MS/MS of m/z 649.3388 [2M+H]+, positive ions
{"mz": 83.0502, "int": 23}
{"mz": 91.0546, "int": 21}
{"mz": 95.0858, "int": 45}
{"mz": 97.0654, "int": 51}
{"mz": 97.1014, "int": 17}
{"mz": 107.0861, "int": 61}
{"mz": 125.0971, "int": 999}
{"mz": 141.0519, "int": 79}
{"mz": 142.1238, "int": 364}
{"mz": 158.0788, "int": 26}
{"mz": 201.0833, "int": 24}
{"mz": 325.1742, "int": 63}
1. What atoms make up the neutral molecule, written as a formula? C17H22F2N2O2
2. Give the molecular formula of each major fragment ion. 142.1238 C8H16NO+; 125.0971 C8H13O+; 97.0654 C6H9O+; 95.0858 C7H11+
3. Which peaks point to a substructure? 91.0546 = benzyl/tropylium
4. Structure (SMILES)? CC1(C)C(NC(=O)NCCc2cccc(F)c2F)C2CCOC21
5. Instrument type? Bruker timsTOF Pro 2
6. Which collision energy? 60 eV
7. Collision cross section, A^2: 246.3
